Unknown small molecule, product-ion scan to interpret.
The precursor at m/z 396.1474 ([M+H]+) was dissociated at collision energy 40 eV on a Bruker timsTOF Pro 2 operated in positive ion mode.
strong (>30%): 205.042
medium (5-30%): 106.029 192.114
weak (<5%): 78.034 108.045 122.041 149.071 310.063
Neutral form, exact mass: 395.1394
What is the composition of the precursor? C20H19FN5O3+
What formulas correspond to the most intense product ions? 205.042 C10H6FN2O2+; 106.029 C6H4NO+; 78.034 C5H4N+
Formula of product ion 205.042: C10H6FN2O2+
For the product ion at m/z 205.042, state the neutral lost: C10H13N3O
Predicted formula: C20H18FN5O3
Rings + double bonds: 14
Functional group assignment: amide, phenol, benzene ring, pyridine, piperazine, pyrazole, aryl fluoride
Structure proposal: O=C(c1cccnc1)N1CCN(C(=O)c2nn(-c3ccc(F)cc3)cc2O)CC1
Record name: 1-(4-fluorophenyl)-3-[4-(pyridine-3-carbonyl)piperazine-1-carbonyl]-1H-pyrazol-4-ol
